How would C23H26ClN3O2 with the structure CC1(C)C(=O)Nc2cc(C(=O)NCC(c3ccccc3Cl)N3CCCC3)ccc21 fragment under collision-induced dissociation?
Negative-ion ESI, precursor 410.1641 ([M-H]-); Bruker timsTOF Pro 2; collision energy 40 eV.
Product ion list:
# ABUNDANT [above 30% of base peak]
159.0683, 215.0827, 298.1968
# LESS ABUNDANT [5-30%]
174.1047
# LOW ABUNDANCE [below 5%]
341.0813, 349.0764
CCS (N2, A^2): 226.0
